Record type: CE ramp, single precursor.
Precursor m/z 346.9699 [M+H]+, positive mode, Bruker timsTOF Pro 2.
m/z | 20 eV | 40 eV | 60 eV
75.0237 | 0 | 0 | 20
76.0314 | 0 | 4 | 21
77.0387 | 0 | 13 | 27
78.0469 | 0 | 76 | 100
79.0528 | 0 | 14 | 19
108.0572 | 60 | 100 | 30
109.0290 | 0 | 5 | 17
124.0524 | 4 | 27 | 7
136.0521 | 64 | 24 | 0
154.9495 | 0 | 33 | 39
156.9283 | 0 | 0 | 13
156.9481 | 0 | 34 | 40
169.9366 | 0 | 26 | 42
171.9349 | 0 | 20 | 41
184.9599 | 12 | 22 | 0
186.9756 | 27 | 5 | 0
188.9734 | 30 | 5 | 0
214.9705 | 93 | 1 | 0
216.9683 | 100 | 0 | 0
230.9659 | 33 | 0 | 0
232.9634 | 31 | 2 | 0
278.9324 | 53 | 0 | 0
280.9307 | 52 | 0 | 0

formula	C11H11BrN2O4S
smiles	COc1cc(S(=O)(=O)n2cccn2)c(OC)cc1Br
name	1-(4-bromo-2,5-dimethoxybenzenesulfonyl)-1H-pyrazole
